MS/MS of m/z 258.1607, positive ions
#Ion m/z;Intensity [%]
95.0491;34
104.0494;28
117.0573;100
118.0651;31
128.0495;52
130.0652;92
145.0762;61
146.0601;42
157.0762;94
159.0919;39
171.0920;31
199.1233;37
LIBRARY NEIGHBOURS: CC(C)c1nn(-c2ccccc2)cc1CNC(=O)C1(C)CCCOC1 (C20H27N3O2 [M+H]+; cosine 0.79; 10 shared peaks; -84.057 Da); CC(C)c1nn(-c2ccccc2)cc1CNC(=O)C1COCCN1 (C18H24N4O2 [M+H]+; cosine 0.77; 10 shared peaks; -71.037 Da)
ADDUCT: [M+H]+
FORMULA: C15H19N3O
FRAGMENTS: 157.0762 C10H9N2+; 145.0762 C9H9N2+; 128.0495 C9H6N+
SMILES: CC(=O)NCc1cn(-c2ccccc2)nc1C(C)C
INSTRUMENT: Orbitrap ID-X
COLLISION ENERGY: 60% (normalized)
